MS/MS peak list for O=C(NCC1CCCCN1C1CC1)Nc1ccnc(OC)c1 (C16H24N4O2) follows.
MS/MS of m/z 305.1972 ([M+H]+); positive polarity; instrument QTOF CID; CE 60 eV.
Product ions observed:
m_z:79.056 | relInt:11
m_z:82.054 | relInt:9
m_z:84.082 | relInt:12
m_z:91.030 | relInt:15
m_z:93.046 | relInt:34
m_z:108.033 | relInt:18
m_z:110.048 | relInt:18
m_z:119.025 | relInt:97
m_z:125.072 | relInt:32
m_z:136.028 | relInt:29
m_z:138.129 | relInt:9
m_z:151.051 | relInt:100
Collision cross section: 178.0
